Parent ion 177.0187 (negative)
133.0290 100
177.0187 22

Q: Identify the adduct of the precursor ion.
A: [M-H]-
Q: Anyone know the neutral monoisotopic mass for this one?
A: 178.0266
Q: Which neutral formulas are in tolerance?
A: C4H7ClN4O2 (+1.3 ppm), C7H8F2OS (-2.3 ppm), C9H6O4 (-3.6 ppm), C10H7FS (+4.1 ppm)
Q: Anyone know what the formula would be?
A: C9H6O4
Q: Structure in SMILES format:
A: O=C(O)c1cc(O)c2ccoc2c1
Q: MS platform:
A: Orbitrap ID-X
Q: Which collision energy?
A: NCE 20%
